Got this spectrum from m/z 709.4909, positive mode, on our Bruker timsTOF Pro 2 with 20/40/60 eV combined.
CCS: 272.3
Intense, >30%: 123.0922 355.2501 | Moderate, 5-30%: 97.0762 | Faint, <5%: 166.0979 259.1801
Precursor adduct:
[2M+H]+
MolecularFormula:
C21H30N4O
Annotated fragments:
355.2501 C21H31N4O+; 166.0979 C8H12N3O+; 123.0922 C7H11N2+; 97.0762 C5H9N2+
Rings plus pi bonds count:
9
In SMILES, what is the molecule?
Cc1nn(C)cc1C(C)NC(=O)NCC1CC(C(C)C)c2ccccc21
